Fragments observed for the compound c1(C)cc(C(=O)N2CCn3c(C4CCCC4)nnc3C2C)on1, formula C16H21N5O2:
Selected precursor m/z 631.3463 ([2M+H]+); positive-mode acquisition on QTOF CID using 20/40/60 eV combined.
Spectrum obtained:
316.177 100
164.119 9
